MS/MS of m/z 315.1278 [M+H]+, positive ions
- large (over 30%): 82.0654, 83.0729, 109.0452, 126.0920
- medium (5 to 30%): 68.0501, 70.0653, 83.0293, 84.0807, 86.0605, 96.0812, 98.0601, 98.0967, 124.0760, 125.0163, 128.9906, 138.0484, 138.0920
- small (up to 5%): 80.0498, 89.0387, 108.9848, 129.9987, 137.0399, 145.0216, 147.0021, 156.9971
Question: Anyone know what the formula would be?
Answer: C15H20ClFN2O2
Question: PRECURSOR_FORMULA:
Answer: C15H21ClFN2O2+
Question: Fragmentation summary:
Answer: 126.0920 C7H12NO+; 109.0452 C7H6F+; 96.0812 C6H10N+; 83.0729 C5H9N+; 82.0654 C5H8N+
Question: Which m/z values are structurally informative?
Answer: 109.0452 = fluorobenzyl; 70.0653 = pyrrolinium (proline/pyrrolidine immonium)
Question: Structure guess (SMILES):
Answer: CNCC1CCN(C(=O)C(C)Oc2ccc(F)cc2Cl)C1
Question: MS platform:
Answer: Bruker timsTOF Pro 2
Question: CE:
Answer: 60 eV
Question: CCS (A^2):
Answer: 165.8
